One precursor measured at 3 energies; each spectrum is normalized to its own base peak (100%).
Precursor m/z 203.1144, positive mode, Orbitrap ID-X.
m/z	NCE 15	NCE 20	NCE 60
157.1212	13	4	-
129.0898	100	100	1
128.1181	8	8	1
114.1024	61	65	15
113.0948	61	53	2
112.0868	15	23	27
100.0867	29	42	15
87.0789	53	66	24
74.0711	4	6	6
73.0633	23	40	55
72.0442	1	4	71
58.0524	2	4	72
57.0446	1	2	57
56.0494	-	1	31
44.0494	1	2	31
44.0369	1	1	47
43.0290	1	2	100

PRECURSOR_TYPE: [M]+. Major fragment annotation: 157.1212 C7H15N3O+; 129.0898 C5H11N3O+; 114.1024 C5H12N3+; 113.0948 C5H11N3+; 112.0868 C5H10N3+; 100.0867 C4H10N3+; 87.0789 C3H9N3+; 73.0633 C2H7N3+. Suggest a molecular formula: C7H15N4O3+. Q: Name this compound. (+)-Dinotefuran. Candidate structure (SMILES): CN=C(NCC1CCOC1)N[N+](=O)O.
